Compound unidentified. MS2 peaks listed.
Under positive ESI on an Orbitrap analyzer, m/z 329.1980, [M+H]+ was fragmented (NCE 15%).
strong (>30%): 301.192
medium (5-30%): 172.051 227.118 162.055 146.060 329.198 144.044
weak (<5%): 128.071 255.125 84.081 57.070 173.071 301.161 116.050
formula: C18H24N4O2
smiles: CC(C)COC1CCN(C(=O)c2ccccc2-n2ccnn2)CC1
